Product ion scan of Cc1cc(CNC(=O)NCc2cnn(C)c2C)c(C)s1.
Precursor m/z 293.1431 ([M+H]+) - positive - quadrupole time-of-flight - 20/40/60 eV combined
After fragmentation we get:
91.054  2.7; 97.011  2.9 (C5H5S+); 97.076  65.0 (C5H9N2+); 109.076  100.0 (C6H9N2+); 125.042  16.8 (C7H9S+); 152.082  18.6 (C7H10N3O+); 293.144  9.1 (C14H21N4OS+)
CCS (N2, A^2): 170.9
